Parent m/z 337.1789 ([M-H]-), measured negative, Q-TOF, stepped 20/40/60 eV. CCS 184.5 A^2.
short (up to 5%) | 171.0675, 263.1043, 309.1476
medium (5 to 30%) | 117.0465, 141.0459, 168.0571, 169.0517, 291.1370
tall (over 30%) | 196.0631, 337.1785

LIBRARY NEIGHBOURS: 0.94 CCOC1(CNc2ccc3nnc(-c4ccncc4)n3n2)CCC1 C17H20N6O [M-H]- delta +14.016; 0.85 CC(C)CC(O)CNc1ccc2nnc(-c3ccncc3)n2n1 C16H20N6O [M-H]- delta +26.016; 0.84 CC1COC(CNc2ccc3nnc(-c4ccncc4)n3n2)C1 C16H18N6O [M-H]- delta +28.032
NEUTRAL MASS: 338.1855
FORMULA: C18H22N6O
FRAGMENTS: 291.1370 C16H15N6-, 196.0631 C10H6N5-
RDBE: 11
GROUPS: pyridine
SMILES: CCOC1(CNc2ccc3nnc(-c4ccncc4)n3n2)CCCC1
